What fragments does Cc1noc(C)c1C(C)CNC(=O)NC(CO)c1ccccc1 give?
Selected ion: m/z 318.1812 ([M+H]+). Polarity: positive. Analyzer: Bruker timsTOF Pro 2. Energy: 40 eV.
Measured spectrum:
DOMINANT (30-100%):
103.0548,121.0654,138.0920,181.0979
INTERMEDIATE (5-30%):
77.0393,79.0549,91.0550,96.0814,120.0815,155.1188
MINOR (0-5%):
80.0505,81.0579,93.0706,95.0734,107.0615,110.0610
CCS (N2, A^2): 168.5
